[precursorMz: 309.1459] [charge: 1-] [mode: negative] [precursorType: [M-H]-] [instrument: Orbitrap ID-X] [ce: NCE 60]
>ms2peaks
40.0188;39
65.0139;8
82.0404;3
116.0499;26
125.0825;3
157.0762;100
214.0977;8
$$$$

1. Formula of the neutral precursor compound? C16H18N6O
2. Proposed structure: Cc1ccc(-c2cc(C(=O)N(C)Cc3n[nH]c(C)n3)[nH]n2)cc1
